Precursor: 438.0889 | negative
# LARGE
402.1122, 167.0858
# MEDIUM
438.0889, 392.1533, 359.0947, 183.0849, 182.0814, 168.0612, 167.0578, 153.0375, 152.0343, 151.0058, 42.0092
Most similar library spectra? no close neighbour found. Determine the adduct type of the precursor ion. [M+Cl]-. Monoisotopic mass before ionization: 403.1200. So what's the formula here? C22H18ClN5O. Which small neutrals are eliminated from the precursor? ClH (hydrogen chloride) to 402.1122. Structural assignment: O=C(NCc1nnnn1-c1ccc(Cl)cc1)C(c1ccccc1)c1ccccc1. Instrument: Orbitrap ID-X. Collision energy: stepped or merged NCE 15/20/60.
